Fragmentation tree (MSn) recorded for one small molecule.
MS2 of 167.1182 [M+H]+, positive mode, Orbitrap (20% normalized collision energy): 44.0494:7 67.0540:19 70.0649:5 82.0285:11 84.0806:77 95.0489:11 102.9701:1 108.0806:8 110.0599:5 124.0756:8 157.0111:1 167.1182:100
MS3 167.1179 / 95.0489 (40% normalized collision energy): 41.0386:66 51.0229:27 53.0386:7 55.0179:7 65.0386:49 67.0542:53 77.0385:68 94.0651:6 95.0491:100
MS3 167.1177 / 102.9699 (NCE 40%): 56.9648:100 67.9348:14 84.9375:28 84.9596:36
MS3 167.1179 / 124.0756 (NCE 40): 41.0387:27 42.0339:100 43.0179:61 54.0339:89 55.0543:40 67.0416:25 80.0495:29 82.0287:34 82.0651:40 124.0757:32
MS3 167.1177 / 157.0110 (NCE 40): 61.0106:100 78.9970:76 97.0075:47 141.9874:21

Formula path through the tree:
C9H15N2O+, minus C3H8N2 gives C6H7O+
C9H15N2O+, minus C2H5N gives C7H10NO+
Deduce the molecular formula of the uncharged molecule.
C9H14N2O
Write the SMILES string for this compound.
Cc1cc(C2CCCN2C)on1
